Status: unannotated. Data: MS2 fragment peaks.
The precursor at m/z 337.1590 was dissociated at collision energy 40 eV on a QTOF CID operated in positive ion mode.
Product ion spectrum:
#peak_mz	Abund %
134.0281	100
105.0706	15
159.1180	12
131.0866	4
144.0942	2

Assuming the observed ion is [M+H]+, M is 337.1590 - 1.0073 = 336.1517 Da.
50 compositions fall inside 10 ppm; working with C17H24N2O3S (+2.9 ppm; RDBE 7).
Main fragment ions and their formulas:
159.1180 C12H15+, loss of C5H10N2O3S
134.0281 C4H8NO2S+, loss of C13H17NO
131.0866 C10H11+, loss of C7H14N2O3S
105.0706 C8H9+, loss of C9H16N2O3S
Fragment-to-structure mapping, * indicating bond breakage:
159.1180 *CCCCC(*)c1ccc(C)cc1
134.0281 *CN1CCCS1(=O)=O
131.0866 *CCC(*)c1ccc(C)cc1
105.0706 *C(*)c1ccc(C)cc1
These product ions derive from Cc1ccc(C2CCCCN2C(=O)CN2CCCS2(=O)=O)cc1, molecular formula C17H24N2O3S.
Stereochemistry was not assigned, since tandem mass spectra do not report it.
